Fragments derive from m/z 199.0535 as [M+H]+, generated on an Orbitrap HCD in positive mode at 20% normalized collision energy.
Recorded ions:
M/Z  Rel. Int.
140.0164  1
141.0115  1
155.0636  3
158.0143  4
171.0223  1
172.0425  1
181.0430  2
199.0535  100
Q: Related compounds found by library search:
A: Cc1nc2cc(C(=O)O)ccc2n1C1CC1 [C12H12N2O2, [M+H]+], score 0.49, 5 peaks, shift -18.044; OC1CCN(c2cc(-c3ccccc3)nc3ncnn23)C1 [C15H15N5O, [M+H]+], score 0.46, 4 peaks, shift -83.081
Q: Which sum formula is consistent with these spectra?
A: C8H10N2O2S
Q: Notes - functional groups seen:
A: carboxylic acid, thiazole
Q: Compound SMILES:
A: Cc1nc(NC2CC2)sc1C(=O)O
